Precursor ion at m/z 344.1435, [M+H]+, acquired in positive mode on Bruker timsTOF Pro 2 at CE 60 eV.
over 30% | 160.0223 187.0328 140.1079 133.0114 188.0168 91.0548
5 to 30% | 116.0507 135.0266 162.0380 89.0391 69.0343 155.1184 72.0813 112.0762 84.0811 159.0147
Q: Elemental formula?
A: C18H21N3O2S
Q: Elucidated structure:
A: CCN1CCN(C(=O)c2nc(-c3ccccc3)cs2)C(C)(C)C1=O
